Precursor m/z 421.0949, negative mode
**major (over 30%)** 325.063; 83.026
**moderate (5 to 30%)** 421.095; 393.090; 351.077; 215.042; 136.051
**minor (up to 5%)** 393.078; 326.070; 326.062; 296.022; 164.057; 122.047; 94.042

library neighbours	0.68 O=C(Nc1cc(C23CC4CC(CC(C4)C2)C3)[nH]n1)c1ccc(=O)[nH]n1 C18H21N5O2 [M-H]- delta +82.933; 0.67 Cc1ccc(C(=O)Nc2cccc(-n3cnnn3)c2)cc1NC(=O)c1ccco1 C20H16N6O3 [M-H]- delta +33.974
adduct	[M-H]-
formula	C18H20Cl2N6O2
smiles	CCC(CC)(NC(=O)c1cn(Cc2noc(C)n2)nn1)c1ccc(Cl)c(Cl)c1
instrument	Bruker timsTOF Pro 2
collision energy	20/40/60 eV combined
ccs	208.7
